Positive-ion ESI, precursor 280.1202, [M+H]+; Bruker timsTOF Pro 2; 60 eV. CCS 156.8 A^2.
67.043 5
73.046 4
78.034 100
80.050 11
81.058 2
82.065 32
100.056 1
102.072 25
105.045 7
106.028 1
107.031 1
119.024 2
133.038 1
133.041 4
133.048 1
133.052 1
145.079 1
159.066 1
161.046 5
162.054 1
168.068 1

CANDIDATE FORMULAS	C12H14FN5O2 (-0.8 ppm), C7H15ClFN9 (+2.2 ppm), C11H18FNO6 (+4.0 ppm), C14H17NO5 (+8.1 ppm), C12H19F2NO2S (+8.8 ppm); 22 CHNOPSFCl formulas within 10 ppm
FORMULA	C12H14FN5O2
FRAGMENTS	161.046 C7H5N4O+; 102.072 C5H9FN+; 82.065 C5H8N+; 80.050 C5H6N+; 78.034 C5H4N+
GROUPS	amide, alcohol, pyridine, pyrrolidine
SMILES	Cn1nnc2c(C(=O)N3CC(F)CC3CO)ccnc21
NAME	(4-fluoro-1-{3-methyl-3H-[1,2,3]triazolo[4,5-b]pyridine-7-carbonyl}pyrrolidin-2-yl)methanol
